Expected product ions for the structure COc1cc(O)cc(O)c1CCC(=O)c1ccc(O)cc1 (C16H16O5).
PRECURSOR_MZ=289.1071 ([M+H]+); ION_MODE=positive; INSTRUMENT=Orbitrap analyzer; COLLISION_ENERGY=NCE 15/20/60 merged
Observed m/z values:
43.0177 : 44 C2H3O+; 55.0176 : 97 C3H3O+; 67.0539 : 126 C5H7+; 68.9968 : 93; 95.0489 : 148 C6H7O+; 103.0540 : 45 C8H7+; 123.0439 : 93 C7H7O2+; 139.0389 : 29 C7H7O3+; 141.0546 : 124 C7H9O3+; 149.0597 : 351 C9H9O2+; 153.0546 : 1000 C8H9O3+
